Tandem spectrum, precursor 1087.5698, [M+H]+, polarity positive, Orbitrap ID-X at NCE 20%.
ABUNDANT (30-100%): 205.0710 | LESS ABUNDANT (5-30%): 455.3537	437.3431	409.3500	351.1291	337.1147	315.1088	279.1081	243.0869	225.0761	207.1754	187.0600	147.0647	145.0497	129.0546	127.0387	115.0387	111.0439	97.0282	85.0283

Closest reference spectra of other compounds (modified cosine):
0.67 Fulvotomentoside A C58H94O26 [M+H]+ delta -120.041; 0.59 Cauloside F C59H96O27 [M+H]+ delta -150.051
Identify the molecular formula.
C54H86O22
Ion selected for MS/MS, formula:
C54H87O22+
Determine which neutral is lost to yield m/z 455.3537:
C24H40O19
What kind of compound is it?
Lipids and lipid-like molecules > Prenol lipids > Terpene glycosides
What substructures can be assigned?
carboxylic acid; ester; alcohol; glycoside
Structure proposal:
CC(=O)OC1C(O)COC(OC2C(C)OC(OC3C(OC4C(OC5CCC6(C)C(CCC7(C)C6CC=C6C8CC(C)(C)CCC8(C(=O)O)CCC67C)C5(C)CO)OC(CO)C(O)C4O)OCC(O)C3O)C(O)C2O)C1O
